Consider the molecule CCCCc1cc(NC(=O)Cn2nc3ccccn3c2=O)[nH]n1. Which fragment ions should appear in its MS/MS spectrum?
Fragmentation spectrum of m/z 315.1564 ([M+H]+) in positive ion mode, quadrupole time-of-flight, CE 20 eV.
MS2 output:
95.061 : 54 "C5H7N2+", 133.040 : 8 "C7H5N2O+",
140.119 : 36 "C7H14N3+", 148.051 : 92 "C7H6N3O+",
152.119 : 12 "C8H14N3+", 166.098 : 8 "C8H12N3O+",
176.046 : 11 "C8H6N3O2+", 178.098 : 6 "C9H12N3O+",
193.109 : 6, 221.104 : 80,
297.146 : 6 "C15H17N6O+", 315.157 : 100 "C15H19N6O2+"
Ion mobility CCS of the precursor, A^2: 179.7
